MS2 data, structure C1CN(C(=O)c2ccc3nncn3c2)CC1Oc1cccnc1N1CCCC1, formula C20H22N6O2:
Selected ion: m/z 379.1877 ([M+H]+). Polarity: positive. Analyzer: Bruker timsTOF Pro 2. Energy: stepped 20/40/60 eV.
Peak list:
BEGIN PEAKS
'119.0247': 4
'123.0562': 18
'146.0356': 17
'163.0873': 11
'165.1031': 46
'175.0624': 21
'215.0940': 6
'379.1880': 100
END PEAKS
